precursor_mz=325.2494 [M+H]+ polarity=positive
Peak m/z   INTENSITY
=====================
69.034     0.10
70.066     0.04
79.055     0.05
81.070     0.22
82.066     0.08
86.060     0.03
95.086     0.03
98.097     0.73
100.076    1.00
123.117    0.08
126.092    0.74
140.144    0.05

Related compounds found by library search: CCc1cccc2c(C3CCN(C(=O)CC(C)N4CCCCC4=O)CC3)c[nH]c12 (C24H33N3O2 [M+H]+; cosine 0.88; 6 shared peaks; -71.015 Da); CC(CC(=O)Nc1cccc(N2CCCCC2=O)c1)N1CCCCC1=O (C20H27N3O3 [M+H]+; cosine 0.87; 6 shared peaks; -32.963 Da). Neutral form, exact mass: 324.2413. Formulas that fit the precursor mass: C18H32N2O3 (+2.6 ppm), C12H33N6O2P (+5.7 ppm), C11H29FN8O2 (+7.3 ppm), C23H32O (-9.8 ppm); 12 CHNOPSFCl formulas within 10 ppm. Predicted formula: C18H32N2O3. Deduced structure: C(=O)(CC(C)N1CCCCC1=O)NCC1(O)CCCC(C)(C)C1. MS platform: Bruker timsTOF Pro 2. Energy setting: 60 eV. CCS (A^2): 186.2.
